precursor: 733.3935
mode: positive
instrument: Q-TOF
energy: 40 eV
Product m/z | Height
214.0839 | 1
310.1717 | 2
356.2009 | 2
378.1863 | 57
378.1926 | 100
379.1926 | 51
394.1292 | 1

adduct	[2M+Na]+
neutral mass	355.2008
formula	C19H25N5O2
smiles	c1ccc(COCC)c(CNC(=O)N2CCN(c3ncccn3)CC2)c1
